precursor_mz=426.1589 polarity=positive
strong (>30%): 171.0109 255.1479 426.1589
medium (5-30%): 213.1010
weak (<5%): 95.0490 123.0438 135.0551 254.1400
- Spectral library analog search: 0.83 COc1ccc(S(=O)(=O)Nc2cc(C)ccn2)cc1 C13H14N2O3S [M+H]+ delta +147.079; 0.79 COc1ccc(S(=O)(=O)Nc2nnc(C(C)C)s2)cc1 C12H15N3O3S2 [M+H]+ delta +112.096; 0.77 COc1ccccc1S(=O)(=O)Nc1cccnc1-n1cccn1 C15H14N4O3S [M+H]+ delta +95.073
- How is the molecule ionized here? [M+H]+
- Formulas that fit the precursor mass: C21H23N5O3S (-1.3 ppm), C17H26ClF2N3O5 (-3.0 ppm), C21H21ClFN7 (-3.5 ppm), C15H27F4NO6S (+4.9 ppm); 83 CHNOPSFCl formulas within 5 ppm
- Which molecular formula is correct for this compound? C21H23N5O3S
- Moieties: methoxy; sulfonamide; benzene ring
- Connectivity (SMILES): COc1ccc(S(=O)(=O)N(C)c2nc3ccccc3n3c(CC(C)C)nnc23)cc1
- Which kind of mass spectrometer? Orbitrap ID-X
- Energy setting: 20% (normalized)
